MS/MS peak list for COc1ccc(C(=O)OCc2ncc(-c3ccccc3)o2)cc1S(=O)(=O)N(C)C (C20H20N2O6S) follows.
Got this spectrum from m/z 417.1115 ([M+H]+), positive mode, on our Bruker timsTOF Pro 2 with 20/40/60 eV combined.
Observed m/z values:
strong (>30%): 158.061 [C10H8NO+] 103.055
medium (5-30%): 105.034 [C7H5O+]
weak (<5%): 242.049 [C10H12NO4S+] 77.039 [C6H5+]
Ion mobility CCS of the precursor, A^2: 208.6
